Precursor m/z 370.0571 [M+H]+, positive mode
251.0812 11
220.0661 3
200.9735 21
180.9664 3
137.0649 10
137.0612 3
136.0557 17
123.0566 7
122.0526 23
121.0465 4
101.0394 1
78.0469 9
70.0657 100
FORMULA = C15H17BrFN3O2
FRAGMENTS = 200.9735 C8H7BrF+, 137.0649 C8H8FN+, 136.0557 C8H7FN+, 122.0526 C8H7F+, 70.0657 C4H8N+
SMILES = O=C(NCCc1cc(Br)ccc1F)N1CC(=O)N(C2CC2)C1
INSTRUMENT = Bruker timsTOF Pro 2
COLLISION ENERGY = 60 eV
CCS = 178.0
